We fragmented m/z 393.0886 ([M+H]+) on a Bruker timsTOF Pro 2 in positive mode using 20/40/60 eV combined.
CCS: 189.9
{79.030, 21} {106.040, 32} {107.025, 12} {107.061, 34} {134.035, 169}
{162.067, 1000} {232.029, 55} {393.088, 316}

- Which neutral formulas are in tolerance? C18H18Cl2N4O2 (+1.6 ppm), C17H9FN8O3 (+8.1 ppm), C18H23Cl2FO2S (+8.5 ppm); 200 CHNOPSFCl formulas within 10 ppm
- Deduce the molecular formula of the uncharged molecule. C18H18Cl2N4O2
- Can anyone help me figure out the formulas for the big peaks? 232.029 C10H12Cl2NO+; 162.067 C8H8N3O+; 134.035 C6H4N3O+; 107.061 C6H7N2+; 106.040 C5H4N3+
- Candidate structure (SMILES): O=C(Nc1cnc(C2CC2)nc1)N1CCOC(c2ccc(Cl)c(Cl)c2)C1
